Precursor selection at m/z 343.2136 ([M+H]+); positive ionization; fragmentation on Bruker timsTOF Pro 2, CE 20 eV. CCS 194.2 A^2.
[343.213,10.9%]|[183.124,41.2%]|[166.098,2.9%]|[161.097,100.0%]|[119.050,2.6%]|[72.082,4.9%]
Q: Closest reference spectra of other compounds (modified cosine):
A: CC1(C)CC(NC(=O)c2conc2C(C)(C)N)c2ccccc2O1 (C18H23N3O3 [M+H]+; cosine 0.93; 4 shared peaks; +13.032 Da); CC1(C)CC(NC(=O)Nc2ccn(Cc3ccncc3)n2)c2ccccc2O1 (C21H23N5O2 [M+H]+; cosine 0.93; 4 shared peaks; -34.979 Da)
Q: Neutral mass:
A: 342.2056
Q: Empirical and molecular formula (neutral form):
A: C19H26N4O2
Q: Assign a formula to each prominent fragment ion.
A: 183.124 C8H15N4O+, 161.097 C11H13O+, 72.082 C4H10N+
Q: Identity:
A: N-(2,2-dimethyl-3,4-dihydro-2H-1-benzopyran-4-yl)-1-[2-(dimethylamino)ethyl]-1H-pyrazole-3-carboxamide
Q: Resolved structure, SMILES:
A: CN(C)CCn1ccc(C(=O)NC2CC(C)(C)Oc3ccccc32)n1
